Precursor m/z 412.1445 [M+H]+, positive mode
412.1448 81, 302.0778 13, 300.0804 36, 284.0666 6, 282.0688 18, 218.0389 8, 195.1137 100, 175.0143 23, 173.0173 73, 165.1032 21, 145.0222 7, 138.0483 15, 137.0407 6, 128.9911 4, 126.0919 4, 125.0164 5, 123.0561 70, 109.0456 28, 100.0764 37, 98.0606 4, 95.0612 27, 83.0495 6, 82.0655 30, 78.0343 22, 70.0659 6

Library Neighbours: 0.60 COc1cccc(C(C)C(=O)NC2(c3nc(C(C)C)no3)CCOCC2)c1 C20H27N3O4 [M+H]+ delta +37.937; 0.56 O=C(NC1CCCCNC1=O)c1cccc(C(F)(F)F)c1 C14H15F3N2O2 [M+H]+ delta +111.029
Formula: C19H23ClFN3O4
Fragments: 300.0804 C14H16ClFNO3+, 173.0173 C8H7ClFO+, 109.0456 C7H6F+, 100.0764 C5H10NO+, 82.0655 C5H8N+
Smiles: CC(Oc1ccc(F)cc1Cl)C(=O)NC1(c2nc(C(C)C)no2)CCOCC1
Instrument: Bruker timsTOF Pro 2
Collision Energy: 20/40/60 eV combined
Ccs: 193.5
